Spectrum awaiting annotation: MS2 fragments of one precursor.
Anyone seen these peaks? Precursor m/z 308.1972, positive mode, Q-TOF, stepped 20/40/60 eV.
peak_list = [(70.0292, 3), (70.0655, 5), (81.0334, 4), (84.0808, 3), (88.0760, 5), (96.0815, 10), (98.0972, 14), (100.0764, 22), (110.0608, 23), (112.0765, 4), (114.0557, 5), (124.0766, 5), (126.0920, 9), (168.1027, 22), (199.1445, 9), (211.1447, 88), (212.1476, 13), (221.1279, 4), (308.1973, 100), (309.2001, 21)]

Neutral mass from [M+H]+: 308.1972 - 1.0073 = 307.1899 Da.
Of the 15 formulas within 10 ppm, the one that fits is C16H25N3O3 (+1.1 ppm, RDBE 6).
Main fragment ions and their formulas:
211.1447 C11H19N2O2+, loss of C5H7NO
168.1027 C9H14NO2+, loss of C7H12N2O
110.0608 C6H8NO+, loss of C10H18N2O2
100.0764 C5H10NO+, loss of C11H16N2O2; methylene-morpholinium
98.0972 C6H12N+, loss of C10H14N2O3
Spectrum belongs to 4-{1-[(4,5-dimethyl-1,3-oxazol-2-yl)methyl]piperidine-3-carbonyl}morpholine (C16H25N3O3); structure given as n1c(CN2CCCC(C(=O)N3CCOCC3)C2)oc(C)c1C.
